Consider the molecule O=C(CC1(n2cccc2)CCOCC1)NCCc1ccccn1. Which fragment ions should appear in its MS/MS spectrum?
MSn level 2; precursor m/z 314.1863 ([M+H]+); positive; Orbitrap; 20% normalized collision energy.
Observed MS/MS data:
strong (>30%): 247.1441 314.1865
medium (5-30%): 106.0648 123.0913 149.0707 296.1761
weak (<5%): 150.0911
